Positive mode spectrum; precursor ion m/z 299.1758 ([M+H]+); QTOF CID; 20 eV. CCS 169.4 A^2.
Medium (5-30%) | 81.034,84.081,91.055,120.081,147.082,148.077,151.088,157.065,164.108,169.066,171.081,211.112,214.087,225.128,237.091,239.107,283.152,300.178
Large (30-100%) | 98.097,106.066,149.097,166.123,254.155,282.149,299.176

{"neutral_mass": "298.1681", "formula": "C18H22N2O2", "fragments": "282.149 C18H20NO2+, 254.155 C17H20NO+, 171.081 C12H11O+, 169.066 C12H9O+, 166.123 C10H16NO+, 149.097 C10H13O+, 106.066 C7H8N+, 98.097 C6H12N+", "neutral_losses": "H3N (ammonia) to 282.149; CH3NO (formamide (or NH3 + CO)) to 254.155", "groups": "amide; primary amine; benzene ring; piperidine; furan", "smiles": "CC1CCN(C(=O)C(N)c2ccccc2)C(c2ccco2)C1"}
